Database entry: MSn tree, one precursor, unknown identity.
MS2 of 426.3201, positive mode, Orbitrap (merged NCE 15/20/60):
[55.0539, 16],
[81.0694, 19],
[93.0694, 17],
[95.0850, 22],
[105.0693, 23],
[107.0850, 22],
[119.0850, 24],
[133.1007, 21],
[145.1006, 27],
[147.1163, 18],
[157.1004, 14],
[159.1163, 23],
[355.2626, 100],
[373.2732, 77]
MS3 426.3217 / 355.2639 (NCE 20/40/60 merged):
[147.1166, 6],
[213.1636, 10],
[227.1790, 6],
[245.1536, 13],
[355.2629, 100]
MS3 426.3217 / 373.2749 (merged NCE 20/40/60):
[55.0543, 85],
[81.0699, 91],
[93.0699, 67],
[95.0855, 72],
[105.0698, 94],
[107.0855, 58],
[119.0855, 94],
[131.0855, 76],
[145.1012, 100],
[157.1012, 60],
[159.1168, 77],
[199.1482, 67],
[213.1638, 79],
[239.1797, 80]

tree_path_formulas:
C24H44NO5+, minus H9NO3 gives C24H35O2+
C24H44NO5+, minus H7NO2 gives C24H37O3+
{"adduct": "[M+NH4]+", "formula": "C24H40O5", "name": "cholic acid", "smiles": "CC(CCC(=O)O)C1CCC2C3C(O)CC4CC(O)CCC4(C)C3CC(O)C12C"}
